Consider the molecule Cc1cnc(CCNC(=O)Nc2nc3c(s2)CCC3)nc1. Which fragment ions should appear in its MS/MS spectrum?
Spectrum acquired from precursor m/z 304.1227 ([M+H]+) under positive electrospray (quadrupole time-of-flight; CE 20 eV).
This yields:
≤ 5 % at m/z 141.049 [C6H9N2S+],164.083 [C8H10N3O+].
5–30 % at m/z 109.077 [C6H9N2+],121.077 [C7H9N2+].
> 30 % at m/z 138.103 [C7H12N3+],167.028 [C7H7N2OS+].
CCS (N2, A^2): 173.2
